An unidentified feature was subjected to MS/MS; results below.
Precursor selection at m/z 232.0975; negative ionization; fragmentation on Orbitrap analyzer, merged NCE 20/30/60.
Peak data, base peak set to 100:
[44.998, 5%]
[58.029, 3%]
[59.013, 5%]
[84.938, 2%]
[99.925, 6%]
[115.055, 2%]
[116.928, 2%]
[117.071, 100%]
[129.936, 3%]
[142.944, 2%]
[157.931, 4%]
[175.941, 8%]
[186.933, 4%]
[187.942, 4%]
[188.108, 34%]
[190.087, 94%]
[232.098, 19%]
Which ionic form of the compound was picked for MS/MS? [M-H]-. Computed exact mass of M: 233.1052. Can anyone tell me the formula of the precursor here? C13H14NO3-. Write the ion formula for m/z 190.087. C11H12NO2-. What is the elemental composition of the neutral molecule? C13H15NO3. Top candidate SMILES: CC(=O)N1CCc2ccccc2C1CC(=O)O.
